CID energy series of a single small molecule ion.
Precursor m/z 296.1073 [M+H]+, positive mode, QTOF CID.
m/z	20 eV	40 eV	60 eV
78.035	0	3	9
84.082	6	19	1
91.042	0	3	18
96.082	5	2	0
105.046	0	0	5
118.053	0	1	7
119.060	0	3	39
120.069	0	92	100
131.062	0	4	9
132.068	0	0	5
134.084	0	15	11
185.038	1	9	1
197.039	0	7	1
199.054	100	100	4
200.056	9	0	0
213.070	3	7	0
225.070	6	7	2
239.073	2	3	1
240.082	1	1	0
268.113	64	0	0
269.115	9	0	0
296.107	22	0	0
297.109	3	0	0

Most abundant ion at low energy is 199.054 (C8H11N2O2S+); at high energy it is 120.069 (C7H8N2+).
Q: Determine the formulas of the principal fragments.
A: 268.113 C12H18N3O2S+; 199.054 C8H11N2O2S+; 134.084 C8H10N2+; 120.069 C7H8N2+; 119.060 C7H7N2+; 91.042 C6H5N+; 84.082 C5H10N+
Q: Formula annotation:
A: C13H17N3O3S
Q: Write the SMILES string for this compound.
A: CS(=O)(=O)c1ccc(N2CCN(C3CC3)C(=O)C2)nc1
